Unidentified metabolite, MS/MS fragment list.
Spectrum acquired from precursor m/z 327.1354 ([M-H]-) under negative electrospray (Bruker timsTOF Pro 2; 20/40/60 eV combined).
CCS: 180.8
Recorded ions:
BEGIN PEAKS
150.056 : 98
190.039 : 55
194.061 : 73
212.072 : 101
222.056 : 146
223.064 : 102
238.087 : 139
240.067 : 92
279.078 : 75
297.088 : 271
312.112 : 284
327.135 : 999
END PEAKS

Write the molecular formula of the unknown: C18H20N2O4. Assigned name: 5-methoxy-2-[2-(methoxymethyl)benzamido]-N-methylbenzamide. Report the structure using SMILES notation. CNC(=O)c1cc(OC)ccc1NC(=O)c1ccccc1COC.
